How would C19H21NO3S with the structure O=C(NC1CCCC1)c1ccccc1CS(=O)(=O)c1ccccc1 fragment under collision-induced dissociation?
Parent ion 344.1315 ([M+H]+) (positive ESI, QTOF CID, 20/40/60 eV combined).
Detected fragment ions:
259.0437 100
125.0062 54
195.0811 27
344.1324 26
97.0112 19
134.0607 14
116.0501 9
177.0706 9
